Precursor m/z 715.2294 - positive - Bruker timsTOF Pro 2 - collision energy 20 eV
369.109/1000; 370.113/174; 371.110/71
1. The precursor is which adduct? [2M+Na]+
2. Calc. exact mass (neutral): 346.1199
3. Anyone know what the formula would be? C14H22N2O6S
